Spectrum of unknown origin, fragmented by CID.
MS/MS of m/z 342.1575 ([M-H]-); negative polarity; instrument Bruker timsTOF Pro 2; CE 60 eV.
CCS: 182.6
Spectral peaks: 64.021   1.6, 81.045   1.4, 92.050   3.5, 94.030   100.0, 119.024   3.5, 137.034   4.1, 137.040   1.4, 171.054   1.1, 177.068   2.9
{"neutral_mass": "343.1644", "precursor_ion": "C17H20N5O3-", "fragments": "137.034 C6H5N2O2-, 119.024 C6H3N2O-, 94.030 C5H4NO-, 92.050 C6H6N-", "formula": "C17H21N5O3", "rdbe": "10", "smiles": "CCOc1ncccc1C(=O)NC1CCC(=O)NC1c1ccnn1C", "name": "2-ethoxy-N-[(2R,3R)-2-(1-methyl-1H-pyrazol-5-yl)-6-oxopiperidin-3-yl]pyridine-3-carboxamide"}
